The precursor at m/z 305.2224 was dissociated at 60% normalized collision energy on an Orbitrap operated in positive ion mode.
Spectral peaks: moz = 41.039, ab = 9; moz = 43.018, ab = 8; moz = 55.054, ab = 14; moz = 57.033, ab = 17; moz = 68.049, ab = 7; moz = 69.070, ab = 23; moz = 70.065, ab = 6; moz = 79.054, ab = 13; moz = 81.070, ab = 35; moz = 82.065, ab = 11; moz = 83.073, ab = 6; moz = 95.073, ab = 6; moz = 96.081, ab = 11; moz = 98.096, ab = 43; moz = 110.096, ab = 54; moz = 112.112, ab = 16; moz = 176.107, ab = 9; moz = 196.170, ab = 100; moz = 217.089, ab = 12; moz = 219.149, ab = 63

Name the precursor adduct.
[M+H]+
Exact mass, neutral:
304.2151
What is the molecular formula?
C18H28N2O2
Predicted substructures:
tertiary amine; pyridine; piperidine
Deduced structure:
Cc1cnccc1OCC1CCN(CC2CCCOC2)CC1
